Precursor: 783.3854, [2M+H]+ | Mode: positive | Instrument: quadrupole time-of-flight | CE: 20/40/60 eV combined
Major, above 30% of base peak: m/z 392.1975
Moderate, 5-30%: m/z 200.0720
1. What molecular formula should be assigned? C23H25N3O3
2. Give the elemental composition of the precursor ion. C46H51N6O6+
3. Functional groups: amide; methoxy; benzene ring; pyridine
4. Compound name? N-[(3-butanamidophenyl)methyl]-7-methoxy-2-methylquinoline-3-carboxamide
5. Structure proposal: CCCC(=O)Nc1cccc(CNC(=O)c2cc3ccc(OC)cc3nc2C)c1
